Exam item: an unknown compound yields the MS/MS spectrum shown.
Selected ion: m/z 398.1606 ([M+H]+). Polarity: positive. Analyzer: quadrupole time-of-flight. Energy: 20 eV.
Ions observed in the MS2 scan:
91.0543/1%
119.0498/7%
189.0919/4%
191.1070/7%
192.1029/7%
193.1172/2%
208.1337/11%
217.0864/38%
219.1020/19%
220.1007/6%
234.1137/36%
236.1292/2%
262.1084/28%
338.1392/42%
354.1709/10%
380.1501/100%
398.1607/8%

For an [M+H]+ ion, the uncharged species has mass 398.1606 - 1.0073 = 397.1533 Da.
Note: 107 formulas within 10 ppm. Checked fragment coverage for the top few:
C15H23N7O4S +0.3 ppm, 100%
C22H23NO6 +2.0 ppm, 98%
C20H25F2NO3S +2.5 ppm, 99%
C12H24FN7O5S -2.6 ppm, 100%
C12H21F2N7O6 +3.0 ppm, 99%
Tie-break: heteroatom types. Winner C22H23NO6 (+2.0 ppm, RDBE 12); runner-up C15H23N7O4S needs more element kinds.
Interpreting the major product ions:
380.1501 C22H22NO5+, loss of water (H2O)
338.1392 C20H20NO4+, loss of acetic acid (C2H4O2)
262.1084 C14H16NO4+, loss of C8H8O2
234.1137 C13H16NO3+, loss of C9H8O3
219.1020 C13H15O3+, loss of C9H9NO3
217.0864 C13H13O3+, loss of C9H11NO3
208.1337 C12H18NO2+, loss of C10H6O4
Match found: C22H23NO6 / COc1cc2c(cc1OC)C(CC(=O)O)N(C(=O)C1Cc3ccccc3O1)CC2
